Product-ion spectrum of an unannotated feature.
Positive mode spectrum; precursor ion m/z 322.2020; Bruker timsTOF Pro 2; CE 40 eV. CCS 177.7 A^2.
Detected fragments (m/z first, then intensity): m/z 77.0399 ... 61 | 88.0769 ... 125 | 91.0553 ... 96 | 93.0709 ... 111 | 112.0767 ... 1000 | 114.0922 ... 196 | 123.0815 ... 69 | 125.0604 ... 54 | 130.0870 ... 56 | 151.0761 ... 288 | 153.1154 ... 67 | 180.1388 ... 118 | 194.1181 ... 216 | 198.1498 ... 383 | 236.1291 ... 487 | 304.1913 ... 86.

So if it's [M+H]+, the molecule itself is 322.2020 - 1.0073 = 321.1947 Da.
With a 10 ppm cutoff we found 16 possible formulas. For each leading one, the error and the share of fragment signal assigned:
C11H27N7O2S +0.1 ppm, 81%
C18H27NO4 +2.2 ppm, 98%
C12H28N5O3P +5.4 ppm, 82%
C11H24FN7O3 +7.0 ppm, 85%
Most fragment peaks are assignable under C18H27NO4, so it is kept (+2.2 ppm, RDBE 6).
Can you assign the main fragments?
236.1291 C13H18NO3+, loss of C5H10O
198.1498 C11H20NO2+, loss of C7H8O2
194.1181 C11H16NO2+, loss of C7H12O2
180.1388 C11H18NO+, loss of C7H10O3
151.0761 C9H11O2+, loss of C9H17NO2
114.0922 C6H12NO+, loss of C12H16O3
112.0767 C6H10NO+, loss of C12H18O3
93.0709 C7H9+, loss of C11H19NO4
88.0769 C4H10NO+, loss of C14H18O3
This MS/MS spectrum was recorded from COc1cccc(OCCN2CCOCC2C2CCCC2O)c1, which has the formula C18H27NO4.
